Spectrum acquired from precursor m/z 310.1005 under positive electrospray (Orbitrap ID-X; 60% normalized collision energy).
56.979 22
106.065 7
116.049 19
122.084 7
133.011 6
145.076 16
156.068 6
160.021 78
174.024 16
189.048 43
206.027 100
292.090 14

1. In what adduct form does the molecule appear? [M+H-H2O]+
2. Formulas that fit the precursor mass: C17H17N3O2S (-1.1 ppm), C9H19ClFN7OS (-2.0 ppm), C12H20F2NO5P (-2.8 ppm); 30 CHNOPSFCl formulas within 5 ppm
3. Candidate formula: C17H17N3O2S
4. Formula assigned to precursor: C17H16N3OS+
5. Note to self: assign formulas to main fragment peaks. 292.090 C17H14N3S+; 189.048 C10H9N2S+; 174.024 C9H6N2S+; 160.021 C9H6NS+; 122.084 C7H10N2+; 106.065 C7H8N+
6. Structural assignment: Cn1cccc1C(O)CNC(=O)c1csc(-c2ccccc2)n1
